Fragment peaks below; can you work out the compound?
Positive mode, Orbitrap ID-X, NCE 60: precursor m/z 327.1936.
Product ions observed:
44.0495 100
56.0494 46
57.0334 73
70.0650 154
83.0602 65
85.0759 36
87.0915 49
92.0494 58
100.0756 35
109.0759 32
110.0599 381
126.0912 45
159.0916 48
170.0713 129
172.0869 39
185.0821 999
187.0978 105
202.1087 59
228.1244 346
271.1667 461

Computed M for [M+H]+: 327.1936 - 1.0073 = 326.1863
Candidate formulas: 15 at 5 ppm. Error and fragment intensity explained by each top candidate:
C14H31FN2OS2 +0.4 ppm, 40%
C17H22N6O +2.5 ppm, 100%
C13H27FN2O6 +3.1 ppm, 71%
C9H26N8O3S +4.5 ppm, 43%
The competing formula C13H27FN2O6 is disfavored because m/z 170.0713, explained by C17H22N6O as C10H8N3+, is not a subformula ion of it.
Fragment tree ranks C17H22N6O first (+2.5 ppm, RDBE 10).
Interpretation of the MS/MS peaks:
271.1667 C14H19N6+, loss of C3H4O
228.1244 C12H14N5+, loss of C5H9NO
187.0978 C10H11N4+, loss of C7H12N2O
185.0821 C10H9N4+, loss of C7H14N2O
170.0713 C10H8N3+, loss of C7H15N3O
110.0599 C6H8NO+, loss of C11H15N5
70.0650 C4H8N+, loss of C13H15N5O
Portions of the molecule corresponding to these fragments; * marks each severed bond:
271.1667 *N1CCN(c2ccc(Nc3cccc(C)n3)nn2)CC1
187.0978 *c1ccc(Nc2cccc(C)n2)nn1
185.0821 *c1ccc(Nc2cccc(C)n2)nn1
Note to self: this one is n1c(C)cccc1Nc1ccc(N2CCN(C(=O)CC)CC2)nn1, C17H22N6O.
